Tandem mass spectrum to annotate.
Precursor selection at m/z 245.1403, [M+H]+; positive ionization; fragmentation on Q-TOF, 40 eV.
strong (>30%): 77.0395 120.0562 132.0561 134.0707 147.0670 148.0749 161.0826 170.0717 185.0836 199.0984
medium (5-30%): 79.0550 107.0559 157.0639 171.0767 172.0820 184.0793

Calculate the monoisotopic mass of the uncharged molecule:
244.1324
State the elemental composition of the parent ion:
C13H17N4O+
MS2 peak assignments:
199.0984 C11H11N4+; 185.0836 C10H9N4+; 170.0717 C10H8N3+; 161.0826 C8H9N4+; 147.0670 C7H7N4+; 132.0561 C7H6N3+; 120.0562 C6H6N3+; 77.0395 C6H5+
What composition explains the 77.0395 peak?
C6H5+
What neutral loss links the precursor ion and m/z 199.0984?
C2H6O
Which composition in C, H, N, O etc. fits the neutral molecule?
C13H16N4O
How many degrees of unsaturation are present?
8
Functional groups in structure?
alcohol, pyrrolidine, pyrazole
Identify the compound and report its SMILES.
Cc1cc2c(N3CC(O)C4(CC4)C3)nccn2n1
